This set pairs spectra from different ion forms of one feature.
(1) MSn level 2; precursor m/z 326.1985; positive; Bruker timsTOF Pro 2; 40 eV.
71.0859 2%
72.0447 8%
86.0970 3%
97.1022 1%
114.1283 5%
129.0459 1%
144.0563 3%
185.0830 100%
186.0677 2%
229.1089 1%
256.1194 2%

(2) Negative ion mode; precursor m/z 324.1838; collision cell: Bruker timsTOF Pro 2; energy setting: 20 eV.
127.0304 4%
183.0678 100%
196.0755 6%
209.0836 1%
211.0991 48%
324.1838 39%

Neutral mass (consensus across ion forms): 325.1912 from 326.1985 as [M+H]+, 325.1911 from 324.1838 as [M-H]-
Candidate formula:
C18H23N5O
Determine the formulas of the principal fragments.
from the [M-H]- precursor, 211.0991 C12H11N4-, 183.0678 C10H7N4-
Record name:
2-[3-(3-cyanophenyl)-5-methyl-4H-1,2,4-triazol-4-yl]-N-(2-methylbutan-2-yl)propanamide
Please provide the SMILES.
c1ccc(C#N)cc1-c1nnc(C)n1C(C)C(=O)NC(C)(C)CC
